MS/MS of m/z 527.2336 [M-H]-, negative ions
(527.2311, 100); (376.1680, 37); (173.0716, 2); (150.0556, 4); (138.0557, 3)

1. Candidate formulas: C23H32F4N8S (+0.4 ppm), C27H36N4O5S (+0.4 ppm), C33H31F3N2O (+3.8 ppm), C33H37O4P (-3.9 ppm); 167 CHNOPSFCl formulas within 5 ppm
2. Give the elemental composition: C27H36N4O5S
3. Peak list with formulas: 376.1680 C22H22N3O3-, 150.0556 C8H8NO2-
4. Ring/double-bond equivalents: 12
5. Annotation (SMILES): CCS(=O)(=O)N1CCC(C(C)n2c(C)c(C(=O)NCc3c(OC)cc(C)[nH]c3=O)c3ccccc32)CC1
6. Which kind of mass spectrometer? Orbitrap ID-X
7. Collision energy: NCE 20
